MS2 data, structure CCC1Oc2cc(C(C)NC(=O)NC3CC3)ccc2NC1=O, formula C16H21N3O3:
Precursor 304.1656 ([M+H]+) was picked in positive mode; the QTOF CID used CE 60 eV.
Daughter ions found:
69.034 143 C4H5O+
91.055 999 C7H7+
106.066 116 C7H8N+
108.080 25 C7H10N+
109.054 33 C6H7NO+
116.049 102 C8H6N+
119.050 336 C8H7O+
133.054 27 C8H7NO+
133.085 32
134.059 53 C8H8NO+
136.077 183 C8H10NO+
136.083 40
143.074 35 C10H9N+
144.047 29 C9H6NO+
144.051 36
146.059 40
147.066 28
162.056 33 C9H8NO2+
Ion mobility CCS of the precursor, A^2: 176.9
